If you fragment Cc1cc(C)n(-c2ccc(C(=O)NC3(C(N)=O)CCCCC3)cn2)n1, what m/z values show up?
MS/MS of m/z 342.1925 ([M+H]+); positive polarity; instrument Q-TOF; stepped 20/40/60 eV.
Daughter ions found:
95.061	207	C5H7N2+
97.076	69	C5H9N2+
173.096	105
200.083	781	C11H10N3O+
201.093	205
297.172	999	C17H21N4O+
325.167	66	C18H21N4O2+
342.194	547	C18H24N5O2+
Collision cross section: 190.7
